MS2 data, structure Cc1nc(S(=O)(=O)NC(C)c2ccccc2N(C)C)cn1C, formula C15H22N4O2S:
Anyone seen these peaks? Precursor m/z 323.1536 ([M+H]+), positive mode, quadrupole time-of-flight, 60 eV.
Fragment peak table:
30-100%: [118.066]
5-30%: [91.055 132.081 133.089 148.113]
0-5%: [117.058]
CCS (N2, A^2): 171.9
